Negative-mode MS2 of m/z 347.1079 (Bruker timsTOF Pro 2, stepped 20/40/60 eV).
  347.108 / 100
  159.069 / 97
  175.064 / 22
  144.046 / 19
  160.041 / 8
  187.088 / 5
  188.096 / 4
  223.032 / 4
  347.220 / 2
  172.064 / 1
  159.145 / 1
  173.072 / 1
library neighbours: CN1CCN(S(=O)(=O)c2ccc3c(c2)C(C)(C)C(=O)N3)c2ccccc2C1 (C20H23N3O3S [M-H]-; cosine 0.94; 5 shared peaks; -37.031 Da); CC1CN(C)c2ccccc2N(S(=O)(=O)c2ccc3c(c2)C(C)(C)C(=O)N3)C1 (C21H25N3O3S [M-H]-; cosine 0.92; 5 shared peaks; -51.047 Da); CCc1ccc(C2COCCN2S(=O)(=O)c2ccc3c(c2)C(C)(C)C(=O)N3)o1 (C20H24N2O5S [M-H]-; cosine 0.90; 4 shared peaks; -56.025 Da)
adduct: [M-H]-
neutral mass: 348.1144
formula: C17H20N2O4S
fragments: 159.069 C10H9NO-, 144.046 C9H6NO-
name: N,3,3-trimethyl-N-[(2-methylfuran-3-yl)methyl]-2-oxo-2,3-dihydro-1H-indole-5-sulfonamide
smiles: Cc1occc1CN(C)S(=O)(=O)c1ccc2c(c1)C(C)(C)C(=O)N2
